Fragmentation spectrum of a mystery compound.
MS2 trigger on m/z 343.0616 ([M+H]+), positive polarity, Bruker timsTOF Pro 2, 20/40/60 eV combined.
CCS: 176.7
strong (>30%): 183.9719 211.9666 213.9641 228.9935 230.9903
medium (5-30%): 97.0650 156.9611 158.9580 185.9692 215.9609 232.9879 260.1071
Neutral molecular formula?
C15H16Cl2N2O3
Best-matching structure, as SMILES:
O=C(NC1(CO)CCOCC1)c1[nH]c2ccc(Cl)cc2c1Cl
